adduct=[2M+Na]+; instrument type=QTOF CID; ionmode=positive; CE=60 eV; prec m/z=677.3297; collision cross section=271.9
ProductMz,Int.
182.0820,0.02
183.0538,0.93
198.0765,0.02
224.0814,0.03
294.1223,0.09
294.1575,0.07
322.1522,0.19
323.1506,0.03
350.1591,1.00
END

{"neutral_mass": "327.1695", "precursor_ion": "C34H42N10NaO4+", "fragments": "350.1591 C17H21N5NaO2+", "formula": "C17H21N5O2", "rdbe": "10", "groups": "amide, pyridine, morpholine", "smiles": "CC1(C2CC2)COCCN1C(=O)c1cn(Cc2ccccn2)nn1", "name": "3-cyclopropyl-3-methyl-4-{1-[(pyridin-2-yl)methyl]-1H-1,2,3-triazole-4-carbonyl}morpholine"}
